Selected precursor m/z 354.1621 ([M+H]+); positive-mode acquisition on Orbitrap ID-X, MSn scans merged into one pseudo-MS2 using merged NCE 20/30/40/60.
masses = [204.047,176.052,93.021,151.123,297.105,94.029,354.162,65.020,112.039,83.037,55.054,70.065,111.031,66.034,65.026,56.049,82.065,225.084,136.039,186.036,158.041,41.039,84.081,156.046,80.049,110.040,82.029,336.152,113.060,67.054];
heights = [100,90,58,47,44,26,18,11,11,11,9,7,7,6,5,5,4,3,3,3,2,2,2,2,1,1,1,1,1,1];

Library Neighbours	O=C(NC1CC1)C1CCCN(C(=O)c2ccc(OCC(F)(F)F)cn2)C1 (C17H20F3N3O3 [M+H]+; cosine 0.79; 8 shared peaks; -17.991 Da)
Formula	C17H21F2N3O3
Fragments	297.105 C14H15F2N2O3+; 151.123 C9H15N2+; 94.029 C5H4NO+; 93.021 C5H3NO+; 83.037 C4H5NO+; 70.065 C4H8N+; 65.020 C2H3F2+; 55.054 C4H7+
Smiles	O=C(NC1CC1)C1CCCN(C(=O)c2cccc(OCC(F)F)n2)C1
